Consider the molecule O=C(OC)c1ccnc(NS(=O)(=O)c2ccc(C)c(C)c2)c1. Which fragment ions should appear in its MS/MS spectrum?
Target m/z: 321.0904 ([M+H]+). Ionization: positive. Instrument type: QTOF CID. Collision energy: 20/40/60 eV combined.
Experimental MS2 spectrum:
77.0394 11
79.0551 9
93.0452 5
94.0291 5
94.0530 7
103.0548 9
105.0705 48
121.0403 9
152.0586 15
169.0322 16
195.0924 4
196.1000 3
239.0824 3
240.0900 4
255.1137 30
303.0800 4
321.0908 100
Ion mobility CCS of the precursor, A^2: 175.1
